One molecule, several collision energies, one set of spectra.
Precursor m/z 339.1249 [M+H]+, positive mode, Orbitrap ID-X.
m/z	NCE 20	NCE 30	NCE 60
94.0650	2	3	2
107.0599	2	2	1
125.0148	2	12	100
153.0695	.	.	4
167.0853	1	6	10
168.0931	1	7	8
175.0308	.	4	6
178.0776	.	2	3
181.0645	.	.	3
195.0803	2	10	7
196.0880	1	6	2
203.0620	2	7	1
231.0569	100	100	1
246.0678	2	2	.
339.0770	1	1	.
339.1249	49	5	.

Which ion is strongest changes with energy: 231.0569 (C14H12ClO+) at the low end, 125.0148 (C7H6Cl+) at the high end.
Q: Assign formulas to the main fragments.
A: 231.0569 C14H12ClO+; 125.0148 C7H6Cl+
Q: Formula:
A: C20H19ClN2O
Q: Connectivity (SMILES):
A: Clc1ccccc1COc1cccc(CNCc2cccnc2)c1
